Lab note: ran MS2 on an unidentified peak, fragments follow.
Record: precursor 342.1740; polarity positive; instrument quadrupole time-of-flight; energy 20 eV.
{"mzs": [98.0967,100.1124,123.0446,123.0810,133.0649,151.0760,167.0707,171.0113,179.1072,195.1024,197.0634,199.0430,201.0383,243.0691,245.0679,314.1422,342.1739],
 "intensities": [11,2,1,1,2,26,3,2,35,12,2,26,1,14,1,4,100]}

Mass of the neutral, [M+H]+ basis: 342.1740 - 1.0073 = 341.1667 Da
38 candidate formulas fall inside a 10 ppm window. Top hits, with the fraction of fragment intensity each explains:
C16H25FN3O2P -0.3 ppm, 98%
C15H21F2N5O2 +1.1 ppm, 98%
C17H27NO4S +1.9 ppm, 98%
Although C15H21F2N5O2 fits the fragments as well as C17H27NO4S does, the formula is C17H27NO4S (+1.9 ppm, RDBE 5).
Assigned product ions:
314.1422 C15H24NO4S+, loss of ethylene (C2H4)
243.0691 C11H15O4S+, loss of C6H13N
199.0430 C9H11O3S+, loss of C8H17NO
179.1072 C11H15O2+, loss of C6H13NO2S
151.0760 C9H11O2+, loss of C8H17NO2S
98.0967 C6H12N+, loss of C11H16O4S
These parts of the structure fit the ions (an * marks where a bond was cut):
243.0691 *S(=O)(=O)c1cc(OCC)c(C)cc1OCC
179.1072 *c1cc(OCC)c(C)cc1OCC
98.0967 *N1CCC(C)CC1
Conclusion: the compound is O=S(=O)(c1cc(OCC)c(C)cc1OCC)N1CCC(C)CC1, formula C17H27NO4S.
